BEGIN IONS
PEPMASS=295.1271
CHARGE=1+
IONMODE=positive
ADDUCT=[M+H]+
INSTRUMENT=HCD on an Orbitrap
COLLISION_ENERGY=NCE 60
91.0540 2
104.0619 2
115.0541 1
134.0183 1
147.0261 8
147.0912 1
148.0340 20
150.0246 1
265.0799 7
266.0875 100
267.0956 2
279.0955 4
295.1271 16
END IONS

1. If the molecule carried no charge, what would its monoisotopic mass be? 294.1191
2. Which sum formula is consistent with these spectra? C18H18N2S
3. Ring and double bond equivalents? 11
4. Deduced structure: CCCc1cc(-c2nc(-c3ccc(C)cc3)cs2)ccn1
5. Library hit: Fatostatin
